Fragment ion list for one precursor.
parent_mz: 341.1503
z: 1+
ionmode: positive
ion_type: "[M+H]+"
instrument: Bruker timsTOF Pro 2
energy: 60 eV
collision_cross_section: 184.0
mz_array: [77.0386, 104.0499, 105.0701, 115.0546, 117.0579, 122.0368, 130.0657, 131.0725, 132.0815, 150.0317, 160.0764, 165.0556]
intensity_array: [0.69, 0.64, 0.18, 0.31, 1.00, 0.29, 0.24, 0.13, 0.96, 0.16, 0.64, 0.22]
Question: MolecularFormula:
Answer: C19H20N2O4
Question: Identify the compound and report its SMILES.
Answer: c1ccc(N2CC(NC(=O)c3cc(OC)ccc3OC)CC2=O)cc1
